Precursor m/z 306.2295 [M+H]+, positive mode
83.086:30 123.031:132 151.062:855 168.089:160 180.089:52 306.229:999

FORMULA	C16H27N5O
FRAGMENTS	180.089 C7H10N5O+, 168.089 C6H10N5O+, 151.062 C6H7N4O+, 123.031 C4H3N4O+, 83.086 C6H11+
SMILES	CCCC1(CCC)CCCN1C(=O)c1nc2n(n1)CCCN2
INSTRUMENT	Bruker timsTOF Pro 2
COLLISION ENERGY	stepped 20/40/60 eV
CCS	176.0
